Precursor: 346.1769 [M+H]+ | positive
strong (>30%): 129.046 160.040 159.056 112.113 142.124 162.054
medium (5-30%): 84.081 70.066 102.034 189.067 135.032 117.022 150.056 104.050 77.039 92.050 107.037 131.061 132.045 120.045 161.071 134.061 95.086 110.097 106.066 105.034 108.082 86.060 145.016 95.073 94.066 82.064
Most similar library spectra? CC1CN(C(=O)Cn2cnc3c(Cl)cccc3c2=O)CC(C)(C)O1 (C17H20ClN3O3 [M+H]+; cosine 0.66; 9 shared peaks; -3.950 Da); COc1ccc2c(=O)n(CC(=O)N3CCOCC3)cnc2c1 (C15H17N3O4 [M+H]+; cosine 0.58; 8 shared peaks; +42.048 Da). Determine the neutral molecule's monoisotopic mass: 345.1689. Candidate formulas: C14H30F2NO2PS (-1.9 ppm), C18H23N3O4 (+2.2 ppm), C10H27N5O6S (+4.1 ppm); 47 CHNOPSFCl formulas within 10 ppm. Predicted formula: C18H23N3O4. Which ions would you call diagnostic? 77.039 = phenyl. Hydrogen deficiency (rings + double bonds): 9. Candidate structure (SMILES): COc1cccc2ncn(CC(=O)N3CC(C)OC(C)(C)C3)c(=O)c12. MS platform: Bruker timsTOF Pro 2. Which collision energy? 60 eV. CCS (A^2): 186.4.
